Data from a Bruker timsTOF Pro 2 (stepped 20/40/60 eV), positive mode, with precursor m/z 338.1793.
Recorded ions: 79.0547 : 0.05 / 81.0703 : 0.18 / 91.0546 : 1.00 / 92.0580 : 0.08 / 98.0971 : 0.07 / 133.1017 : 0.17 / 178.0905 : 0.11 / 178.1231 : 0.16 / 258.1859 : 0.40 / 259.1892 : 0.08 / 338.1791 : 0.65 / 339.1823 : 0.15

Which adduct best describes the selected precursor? [M+H]+
Ion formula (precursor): C18H28NO3S+
m/z 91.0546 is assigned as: C7H7+
Interpret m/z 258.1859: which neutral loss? CH4O2S
Substructure-indicative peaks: 91.0546 = benzyl/tropylium
Which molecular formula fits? C18H27NO3S
Q: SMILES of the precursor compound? CCCC(C(=O)NC1CCCC(S(C)(=O)=O)C1)c1ccccc1
